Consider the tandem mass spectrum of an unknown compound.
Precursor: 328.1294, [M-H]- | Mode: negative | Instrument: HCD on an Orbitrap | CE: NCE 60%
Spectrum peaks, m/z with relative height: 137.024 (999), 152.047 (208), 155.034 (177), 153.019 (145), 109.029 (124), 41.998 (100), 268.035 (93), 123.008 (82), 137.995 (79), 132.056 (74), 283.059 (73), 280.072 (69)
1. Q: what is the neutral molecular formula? C17H19N3O4
2. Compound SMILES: COc1cc(C(=O)NN=C(C)c2cccnc2)cc(OC)c1OC
